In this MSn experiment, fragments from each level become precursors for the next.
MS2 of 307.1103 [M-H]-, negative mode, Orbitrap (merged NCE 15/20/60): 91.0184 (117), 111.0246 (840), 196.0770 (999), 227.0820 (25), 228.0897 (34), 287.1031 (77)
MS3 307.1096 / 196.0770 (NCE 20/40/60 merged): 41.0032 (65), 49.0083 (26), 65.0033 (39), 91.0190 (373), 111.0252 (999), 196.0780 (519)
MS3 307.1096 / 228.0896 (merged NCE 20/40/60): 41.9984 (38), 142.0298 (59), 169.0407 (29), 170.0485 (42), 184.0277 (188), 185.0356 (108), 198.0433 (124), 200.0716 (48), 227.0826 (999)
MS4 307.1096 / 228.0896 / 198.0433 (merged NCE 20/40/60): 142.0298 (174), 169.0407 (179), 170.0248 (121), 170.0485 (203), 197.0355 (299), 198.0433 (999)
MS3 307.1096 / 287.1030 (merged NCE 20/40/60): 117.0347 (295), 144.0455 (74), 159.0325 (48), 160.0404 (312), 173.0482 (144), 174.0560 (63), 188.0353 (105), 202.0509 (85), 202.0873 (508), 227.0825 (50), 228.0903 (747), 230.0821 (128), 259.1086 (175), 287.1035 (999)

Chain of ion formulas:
C15H16FN2O4-, minus C2H6FNO3 gives C13H10NO-
C15H16FN2O4-, minus C2H4FO2 gives C13H12N2O2-, minus C2H6 gives C11H6N2O2-
C15H16FN2O4-, minus FH gives C15H15N2O4-
Molecular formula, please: C15H17FN2O4
Give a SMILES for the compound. CCCN(C(=O)c1c(O)cccc1F)C1CC(=O)N(C)C1=O
